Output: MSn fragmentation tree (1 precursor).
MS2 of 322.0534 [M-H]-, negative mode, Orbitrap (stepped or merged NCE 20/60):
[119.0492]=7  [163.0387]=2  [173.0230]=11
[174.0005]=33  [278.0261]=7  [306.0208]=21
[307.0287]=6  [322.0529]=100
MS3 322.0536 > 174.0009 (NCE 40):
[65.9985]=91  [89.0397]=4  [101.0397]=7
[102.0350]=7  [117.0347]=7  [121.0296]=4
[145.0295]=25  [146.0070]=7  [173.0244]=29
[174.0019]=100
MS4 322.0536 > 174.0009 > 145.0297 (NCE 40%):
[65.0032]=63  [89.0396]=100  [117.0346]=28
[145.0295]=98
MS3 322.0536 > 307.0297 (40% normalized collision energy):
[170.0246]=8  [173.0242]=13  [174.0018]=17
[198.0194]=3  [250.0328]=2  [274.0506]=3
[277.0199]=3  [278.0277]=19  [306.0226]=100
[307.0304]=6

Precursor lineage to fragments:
C18H12NO3S- -(CH3)-> C17H9NO3S-
Q: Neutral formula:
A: C18H13NO3S
Q: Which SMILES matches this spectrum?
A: CCc1cc2c(=O)c(-c3nc4ccccc4s3)coc2cc1O
